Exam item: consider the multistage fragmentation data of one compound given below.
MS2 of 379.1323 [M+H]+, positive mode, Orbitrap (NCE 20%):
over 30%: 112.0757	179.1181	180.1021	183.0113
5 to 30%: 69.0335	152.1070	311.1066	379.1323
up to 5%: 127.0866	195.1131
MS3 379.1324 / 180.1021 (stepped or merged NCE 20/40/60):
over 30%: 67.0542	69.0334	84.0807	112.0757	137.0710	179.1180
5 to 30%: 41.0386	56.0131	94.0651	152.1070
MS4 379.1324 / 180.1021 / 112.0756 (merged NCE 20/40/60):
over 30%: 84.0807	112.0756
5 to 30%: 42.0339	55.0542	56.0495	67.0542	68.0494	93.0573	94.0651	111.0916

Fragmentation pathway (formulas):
C18H23N2O5S+, minus C8H9NO3S gives C10H14NO2+, minus C4H4O gives C6H10NO+
Formula	C18H22N2O5S
Smiles	O=C(NS(=O)(=O)c1ccc2c(c1)CCO2)C1CCN(C(=O)C2CC2)CC1
